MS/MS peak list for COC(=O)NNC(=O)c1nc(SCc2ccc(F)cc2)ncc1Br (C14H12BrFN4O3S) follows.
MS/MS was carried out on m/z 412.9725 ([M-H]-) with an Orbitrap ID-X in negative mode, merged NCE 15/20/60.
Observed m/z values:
mz: 380.9442 41.9979 78.9181 99.9905 412.9702 120.9856 115.0140 223.9994
relative abundance: 1.00 0.82 0.36 0.14 0.08 0.05 0.03 0.03
ann: [C13H7BrFN4O2S-] [CNO-] [Br-] [C2N2O3-] [C14H11BrFN4O3S-] - [C3H3N2O3-] -
